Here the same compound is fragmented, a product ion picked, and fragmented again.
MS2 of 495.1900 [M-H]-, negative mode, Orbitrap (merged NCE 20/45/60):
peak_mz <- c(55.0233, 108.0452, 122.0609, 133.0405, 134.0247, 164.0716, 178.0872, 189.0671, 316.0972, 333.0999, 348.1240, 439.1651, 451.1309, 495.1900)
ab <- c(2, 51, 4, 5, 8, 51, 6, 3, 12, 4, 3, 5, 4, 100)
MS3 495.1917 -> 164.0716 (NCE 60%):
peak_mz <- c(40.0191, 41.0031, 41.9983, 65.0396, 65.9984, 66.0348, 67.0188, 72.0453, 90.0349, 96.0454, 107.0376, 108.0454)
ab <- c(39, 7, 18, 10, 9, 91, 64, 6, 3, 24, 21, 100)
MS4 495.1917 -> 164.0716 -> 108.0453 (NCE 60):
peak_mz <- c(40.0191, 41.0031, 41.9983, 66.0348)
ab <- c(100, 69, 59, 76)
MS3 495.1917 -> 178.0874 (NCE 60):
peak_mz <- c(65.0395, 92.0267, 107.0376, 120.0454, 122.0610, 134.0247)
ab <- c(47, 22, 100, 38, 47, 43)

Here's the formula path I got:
C25H28ClN6O3- -(C16H18ClN5O)-> C9H10NO2- -(C3H4O)-> C6H6NO-
1. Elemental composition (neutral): C25H29ClN6O3
2. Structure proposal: CCC(=O)Nc1cccc(Oc2nc(Nc3ccc(N4CCN(C)CC4)cc3OC)ncc2Cl)c1
